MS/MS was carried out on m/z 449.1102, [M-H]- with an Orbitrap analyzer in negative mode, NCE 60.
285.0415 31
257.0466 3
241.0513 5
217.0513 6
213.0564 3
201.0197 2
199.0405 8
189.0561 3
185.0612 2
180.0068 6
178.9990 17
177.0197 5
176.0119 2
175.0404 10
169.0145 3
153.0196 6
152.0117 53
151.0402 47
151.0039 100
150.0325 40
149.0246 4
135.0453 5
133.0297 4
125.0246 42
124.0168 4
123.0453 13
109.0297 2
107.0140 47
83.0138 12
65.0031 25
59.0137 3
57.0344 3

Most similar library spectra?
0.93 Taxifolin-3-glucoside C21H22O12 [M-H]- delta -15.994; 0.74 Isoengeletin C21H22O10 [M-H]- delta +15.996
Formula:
C21H22O11
Q: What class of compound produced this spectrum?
Flavonoids / Flavonoid glycosides
Present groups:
ketone, phenol, alcohol, glycoside, benzene ring
Annotated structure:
c12cc(O)cc(O)c1C(=O)C(OC1OC(C)C(O)C(O)C1O)C(c1ccc(O)c(O)c1)O2
What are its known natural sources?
Smilax glabra, Vitis vinifera, Hypericum perforatum and others
